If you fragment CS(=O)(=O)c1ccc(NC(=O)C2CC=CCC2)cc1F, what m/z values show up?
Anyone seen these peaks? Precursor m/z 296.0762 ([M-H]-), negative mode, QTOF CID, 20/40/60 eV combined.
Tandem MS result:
ABUNDANT, > 30 %:
296.077 [C14H15FNO3S-],136.021 [C7H3FNO-]
LESS ABUNDANT, 5–30 %:
217.092 [C13H12FNO-],199.983 [C7H3FNO3S-],188.019 [C7H7FNO2S-],116.015 [C7H2NO-],109.034
LOW ABUNDANCE, ≤ 5 %:
172.996 [C6H4FNO2S-]
